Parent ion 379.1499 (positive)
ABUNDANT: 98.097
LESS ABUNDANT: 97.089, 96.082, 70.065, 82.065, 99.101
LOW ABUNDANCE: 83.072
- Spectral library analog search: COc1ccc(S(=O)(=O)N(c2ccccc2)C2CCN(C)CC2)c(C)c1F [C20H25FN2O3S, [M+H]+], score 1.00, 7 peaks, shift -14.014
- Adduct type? [M+H]+
- Which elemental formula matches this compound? C19H23FN2O3S
- Give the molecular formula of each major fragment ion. 98.097 C6H12N+; 97.089 C6H11N+; 96.082 C6H10N+
- Proposed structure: COc1ccc(S(=O)(=O)N(c2ccccc2)C2CCN(C)CC2)cc1F
- MS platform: Bruker timsTOF Pro 2
- Collision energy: 40 eV
- Collision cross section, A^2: 182.8
